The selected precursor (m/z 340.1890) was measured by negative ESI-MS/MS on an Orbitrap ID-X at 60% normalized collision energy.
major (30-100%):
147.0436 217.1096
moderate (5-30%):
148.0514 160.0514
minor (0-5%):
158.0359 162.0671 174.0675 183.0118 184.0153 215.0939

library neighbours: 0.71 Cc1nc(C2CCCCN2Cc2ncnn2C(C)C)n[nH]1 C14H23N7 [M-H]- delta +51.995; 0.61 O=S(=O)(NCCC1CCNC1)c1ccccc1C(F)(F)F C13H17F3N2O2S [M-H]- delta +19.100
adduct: [M-H]-
formula: C17H23N7O
fragments: 217.1096 C11H13N4O-, 148.0514 C7H6N3O-, 147.0436 C7H5N3O-
rdbe: 10
groups: tertiary amine; aniline nitrogen; benzene ring; piperazine; imidazole
smiles: C1CN(Cc2nc(C(C)C)n[nH]2)CCN1c1cccc2[nH]c(=O)[nH]c12
